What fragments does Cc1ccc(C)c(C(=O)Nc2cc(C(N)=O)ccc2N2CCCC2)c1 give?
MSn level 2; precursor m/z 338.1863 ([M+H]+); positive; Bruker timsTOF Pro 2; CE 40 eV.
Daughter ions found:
m/z 77.039/5[C6H5+] 79.054/7 103.055/4[C8H7+] 105.070/61[C8H9+] 133.065/100[C9H9O+] 189.102/3[C11H13N2O+].
